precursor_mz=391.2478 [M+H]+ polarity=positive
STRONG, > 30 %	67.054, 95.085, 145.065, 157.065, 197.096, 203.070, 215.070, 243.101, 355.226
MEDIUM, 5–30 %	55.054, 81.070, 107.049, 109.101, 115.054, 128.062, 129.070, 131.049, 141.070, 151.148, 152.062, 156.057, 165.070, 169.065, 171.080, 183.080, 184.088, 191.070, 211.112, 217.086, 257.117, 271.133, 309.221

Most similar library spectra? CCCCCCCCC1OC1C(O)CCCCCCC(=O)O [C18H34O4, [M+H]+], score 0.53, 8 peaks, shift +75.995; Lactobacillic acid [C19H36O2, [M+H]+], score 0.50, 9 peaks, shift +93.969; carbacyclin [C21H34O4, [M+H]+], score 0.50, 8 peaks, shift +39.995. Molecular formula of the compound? C23H34O5. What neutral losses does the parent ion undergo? H4O2 (two waters) to 355.226. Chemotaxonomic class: Benzenoids > Benzene and substituted derivatives > Phenoxyacetic acid derivatives. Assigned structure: CCCCCC(O)CCC1C(O)CC2Cc3c(cccc3OCC(=O)O)CC21. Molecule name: Treprostinil. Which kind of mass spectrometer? Orbitrap ID-X, MSn scans merged into one pseudo-MS2. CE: merged NCE 15/20/40/60.
